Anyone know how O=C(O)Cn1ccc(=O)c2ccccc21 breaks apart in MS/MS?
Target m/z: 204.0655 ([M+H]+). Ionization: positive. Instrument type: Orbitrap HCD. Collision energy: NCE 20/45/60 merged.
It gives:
204.065 999 C11H10NO3+
130.065 260 C9H8N+
159.068 215 C10H9NO+
158.060 74 C10H8NO+
117.057 47 C8H7N+
146.060 46 C9H8NO+
145.052 45 C9H7NO+
104.049 24
131.049 23
104.062 20
